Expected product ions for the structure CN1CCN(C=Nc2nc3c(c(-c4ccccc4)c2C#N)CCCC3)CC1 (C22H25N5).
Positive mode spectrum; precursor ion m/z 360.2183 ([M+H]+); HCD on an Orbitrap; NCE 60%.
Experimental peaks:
Strong, > 30 %	58.065 [C3H8N+] 101.107 [C5H13N2+] 111.091 [C6H11N2+]
Medium, 5–30 %	44.049 [C2H6N+] 70.065 [C4H8N+] 99.091 [C5H11N2+] 262.134 [C17H16N3+]
Weak, ≤ 5 %	83.060 [C4H7N2+]
